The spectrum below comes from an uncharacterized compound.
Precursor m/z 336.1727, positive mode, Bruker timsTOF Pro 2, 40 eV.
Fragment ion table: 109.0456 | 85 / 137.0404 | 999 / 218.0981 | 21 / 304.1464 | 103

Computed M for [M+H]+: 336.1727 - 1.0073 = 335.1654
formula_candidates=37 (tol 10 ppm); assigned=C17H22FN3O3; error=+2.7 ppm; rdbe=8
Fragment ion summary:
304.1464 C16H19FN3O2+, loss of methanol (CH4O)
137.0404 C8H6FO+, loss of C9H17N3O2
109.0456 C7H6F+, loss of C10H17N3O3; fluorobenzyl
Assign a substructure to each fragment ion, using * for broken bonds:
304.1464 *CCN1C(=O)NC2CN(C(=O)c3cc(C)ccc3F)CCC21
137.0404 *C(=O)c1cc(C)ccc1F
109.0456 *c1cc(C)ccc1F
Best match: (3aR,7aS)-5-(2-fluoro-5-methylbenzoyl)-1-(2-methoxyethyl)-octahydro-1H-imidazo[4,5-c]pyridin-2-one (C17H22FN3O3), SMILES COCCN1C(=O)NC2CN(C(=O)c3cc(C)ccc3F)CCC21
